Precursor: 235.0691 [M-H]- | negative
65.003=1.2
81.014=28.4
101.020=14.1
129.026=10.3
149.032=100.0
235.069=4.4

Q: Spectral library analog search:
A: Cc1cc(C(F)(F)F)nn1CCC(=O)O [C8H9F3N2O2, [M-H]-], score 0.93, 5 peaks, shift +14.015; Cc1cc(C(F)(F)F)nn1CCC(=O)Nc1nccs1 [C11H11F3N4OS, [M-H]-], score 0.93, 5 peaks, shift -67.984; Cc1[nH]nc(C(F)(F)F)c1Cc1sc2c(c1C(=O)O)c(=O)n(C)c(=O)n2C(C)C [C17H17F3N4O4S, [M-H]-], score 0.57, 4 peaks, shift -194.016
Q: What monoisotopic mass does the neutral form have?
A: 236.0773
Q: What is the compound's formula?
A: C9H11F3N2O2
Q: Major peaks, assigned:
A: 149.032 C5H4F3N2-, 129.026 C5H3F2N2-
Q: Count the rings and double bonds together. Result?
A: 4
Q: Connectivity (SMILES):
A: Cc1cc(C(F)(F)F)nn1CC(C)C(=O)O
Q: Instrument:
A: Orbitrap ID-X
Q: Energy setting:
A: stepped or merged NCE 20/30/60
